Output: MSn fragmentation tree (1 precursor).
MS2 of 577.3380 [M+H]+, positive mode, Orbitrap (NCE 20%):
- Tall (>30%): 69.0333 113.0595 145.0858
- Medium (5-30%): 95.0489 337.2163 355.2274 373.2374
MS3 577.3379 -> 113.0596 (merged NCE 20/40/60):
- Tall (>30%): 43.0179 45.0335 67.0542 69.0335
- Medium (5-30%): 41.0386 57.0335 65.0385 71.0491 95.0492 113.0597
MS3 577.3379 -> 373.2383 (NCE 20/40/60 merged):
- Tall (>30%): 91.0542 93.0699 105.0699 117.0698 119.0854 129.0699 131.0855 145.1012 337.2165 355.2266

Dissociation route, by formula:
C32H49O9+ -(C26H40O7)-> C6H9O2+
C32H49O9+ -(C9H16O5)-> C23H33O4+
formula	C32H48O9
np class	Terpenoids / Steroids
smiles	COC1CC(OC2CCC3(C)C(CCC4C3CCC3(C)C(C5=CC(=O)OC5)C(OC(C)=O)CC43O)C2)OC(C)C1O
name	Oleandrin
reported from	Nerium oleander, Plumeria obtusa
